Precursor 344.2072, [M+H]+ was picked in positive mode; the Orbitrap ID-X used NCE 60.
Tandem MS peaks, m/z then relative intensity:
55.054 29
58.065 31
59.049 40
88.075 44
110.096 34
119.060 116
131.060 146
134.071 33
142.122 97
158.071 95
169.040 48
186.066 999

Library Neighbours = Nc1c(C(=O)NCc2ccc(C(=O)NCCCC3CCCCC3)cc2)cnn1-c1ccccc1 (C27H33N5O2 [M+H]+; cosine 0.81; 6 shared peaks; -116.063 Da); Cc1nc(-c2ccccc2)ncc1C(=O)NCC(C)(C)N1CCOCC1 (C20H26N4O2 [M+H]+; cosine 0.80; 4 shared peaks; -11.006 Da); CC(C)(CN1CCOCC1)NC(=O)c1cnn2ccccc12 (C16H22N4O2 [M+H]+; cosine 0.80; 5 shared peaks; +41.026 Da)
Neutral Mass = 343.2008
Candidate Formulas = C18H25N5O2 (-2.6 ppm), C12H30ClN5O4 (+3.8 ppm), C11H30N5O5P (+4.3 ppm); 15 CHNOPSFCl formulas within 5 ppm
Formula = C18H25N5O2
Smiles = COCCN1CCC(NC(=O)c2cnn(-c3ccccc3)c2N)CC1
